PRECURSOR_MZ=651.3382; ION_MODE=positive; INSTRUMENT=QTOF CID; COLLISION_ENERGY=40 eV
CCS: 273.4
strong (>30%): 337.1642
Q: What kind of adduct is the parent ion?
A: [2M+Na]+
Q: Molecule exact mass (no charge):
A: 314.1743
Q: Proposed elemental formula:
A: C17H22N4O2
Q: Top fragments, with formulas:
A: 337.1642 C17H22N4NaO2+
